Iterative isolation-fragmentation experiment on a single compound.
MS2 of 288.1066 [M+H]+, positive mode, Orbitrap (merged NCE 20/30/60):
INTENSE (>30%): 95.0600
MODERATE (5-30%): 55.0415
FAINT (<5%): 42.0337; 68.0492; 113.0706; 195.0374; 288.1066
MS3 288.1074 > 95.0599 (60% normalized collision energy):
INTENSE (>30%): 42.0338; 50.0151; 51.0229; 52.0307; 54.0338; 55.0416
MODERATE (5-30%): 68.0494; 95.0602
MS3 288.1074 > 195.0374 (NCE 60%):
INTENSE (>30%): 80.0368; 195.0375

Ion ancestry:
C11H13F3N5O+ -(C6H6F3N3O)-> C5H7N2+
formula: C11H12F3N5O
smiles: Cn1ccc(CNC(=O)c2cc(C(F)(F)F)n(C)n2)n1
